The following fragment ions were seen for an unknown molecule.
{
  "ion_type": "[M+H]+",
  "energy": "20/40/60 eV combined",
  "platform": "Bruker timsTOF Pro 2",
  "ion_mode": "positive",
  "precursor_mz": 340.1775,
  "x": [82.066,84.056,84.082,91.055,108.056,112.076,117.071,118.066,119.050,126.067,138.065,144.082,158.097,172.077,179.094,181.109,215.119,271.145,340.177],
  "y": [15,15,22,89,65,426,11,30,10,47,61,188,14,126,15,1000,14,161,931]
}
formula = C18H21N5O2
smiles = Cc1ccc(-c2cc(CN3CCOC(Cn4cncn4)C3)on2)cc1
